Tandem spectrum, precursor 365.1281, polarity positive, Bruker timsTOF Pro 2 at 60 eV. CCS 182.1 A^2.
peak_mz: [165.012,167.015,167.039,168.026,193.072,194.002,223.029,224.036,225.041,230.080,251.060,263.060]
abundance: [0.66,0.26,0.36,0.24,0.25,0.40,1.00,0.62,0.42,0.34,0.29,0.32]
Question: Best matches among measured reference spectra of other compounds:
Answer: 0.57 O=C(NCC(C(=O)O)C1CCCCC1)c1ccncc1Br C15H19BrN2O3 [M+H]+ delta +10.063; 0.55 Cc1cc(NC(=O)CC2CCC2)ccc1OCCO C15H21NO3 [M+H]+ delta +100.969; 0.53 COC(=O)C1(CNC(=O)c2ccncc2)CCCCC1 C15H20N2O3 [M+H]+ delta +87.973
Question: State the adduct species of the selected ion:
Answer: [M+H]+
Question: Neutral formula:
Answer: C16H20N4O4S
Question: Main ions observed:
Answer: 263.060 C11H11N4O2S+; 251.060 C10H11N4O2S+; 193.072 C8H9N4O2+
Question: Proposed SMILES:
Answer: Cc1nc(SC2CCOC2=O)c2c(=O)n(C)c(=O)n(CC(C)C)c2n1
